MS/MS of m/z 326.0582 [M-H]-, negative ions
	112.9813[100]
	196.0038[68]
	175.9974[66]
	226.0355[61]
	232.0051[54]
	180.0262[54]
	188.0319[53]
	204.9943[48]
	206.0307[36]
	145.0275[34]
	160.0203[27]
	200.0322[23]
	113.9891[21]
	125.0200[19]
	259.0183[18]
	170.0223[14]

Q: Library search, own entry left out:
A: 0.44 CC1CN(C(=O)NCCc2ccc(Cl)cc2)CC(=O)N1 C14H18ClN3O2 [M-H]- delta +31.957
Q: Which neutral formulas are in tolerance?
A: C10H18ClN3O5S (-0.3 ppm), C13H15Cl2N5O (+0.3 ppm), C14H12F3N3OS (+0.5 ppm), C9H15FN3O7P (+7.1 ppm); 80 CHNOPSFCl formulas within 10 ppm
Q: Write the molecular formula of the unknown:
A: C14H12F3N3OS
Q: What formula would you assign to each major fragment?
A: 180.0262 C9H4F2NO-; 170.0223 C8H3F3N-; 160.0203 C9H3FNO-; 145.0275 C7H4F3-; 125.0200 C7H3F2-
Q: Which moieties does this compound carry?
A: amide, benzene ring, aryl fluoride
Q: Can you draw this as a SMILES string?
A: c1(C(=O)NCc2nnc(C3CC3)s2)ccc(C(F)F)c(F)c1
Q: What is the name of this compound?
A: N-[(5-cyclopropyl-1,3,4-thiadiazol-2-yl)methyl]-4-(difluoromethyl)-3-fluorobenzamide
Q: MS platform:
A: Bruker timsTOF Pro 2
Q: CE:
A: 40 eV
Q: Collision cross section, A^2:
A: 186.8
